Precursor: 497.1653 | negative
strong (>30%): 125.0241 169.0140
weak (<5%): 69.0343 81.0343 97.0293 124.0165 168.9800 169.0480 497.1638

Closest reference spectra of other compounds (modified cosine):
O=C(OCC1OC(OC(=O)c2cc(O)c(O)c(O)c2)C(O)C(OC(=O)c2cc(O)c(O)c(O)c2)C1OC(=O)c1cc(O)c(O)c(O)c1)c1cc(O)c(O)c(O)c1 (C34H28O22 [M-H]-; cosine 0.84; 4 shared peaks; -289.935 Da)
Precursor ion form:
[M-H]-
Candidate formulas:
C15H33F2N4O8PS (+0.2 ppm), C23H30O12 (-2.3 ppm), C14H28F5N8O2PS (+2.4 ppm), C19H26N6O10 (+3.1 ppm); 201 CHNOPSFCl formulas within 5 ppm
Top-ranked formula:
C23H30O12
Any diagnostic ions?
169.0140 = gallate
Can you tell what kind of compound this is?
Lipids and lipid-like molecules / Saccharolipids
Proposed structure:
CC(C)(O)C1CC=C(C(=O)OCC2OC(Oc3c(O)cc(C(=O)O)cc3O)C(O)C(O)C2O)CC1
From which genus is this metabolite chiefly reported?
Eucalyptus
MS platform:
Orbitrap ID-X
Energy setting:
stepped or merged NCE 20/30/60
